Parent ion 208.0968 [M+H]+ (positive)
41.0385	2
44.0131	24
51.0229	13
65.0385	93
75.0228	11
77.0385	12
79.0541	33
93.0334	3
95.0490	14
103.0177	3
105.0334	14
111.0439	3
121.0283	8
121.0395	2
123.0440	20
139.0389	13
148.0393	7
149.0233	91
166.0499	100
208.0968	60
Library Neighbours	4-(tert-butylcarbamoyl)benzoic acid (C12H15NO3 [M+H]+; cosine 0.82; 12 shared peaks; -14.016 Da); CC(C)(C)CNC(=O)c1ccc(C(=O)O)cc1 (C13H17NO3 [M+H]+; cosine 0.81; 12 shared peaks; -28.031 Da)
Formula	C11H13NO3
Precursor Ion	C11H14NO3+
Fragments	166.0499 C8H8NO3+, 149.0233 C8H5O3+, 79.0541 C6H7+
Name	N-Isopropylterephthalamic acid
Smiles	CC(C)NC(=O)c1ccc(C(=O)O)cc1
Instrument	Orbitrap ID-X, MSn scans merged into one pseudo-MS2
Collision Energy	merged NCE 20/30/40/60
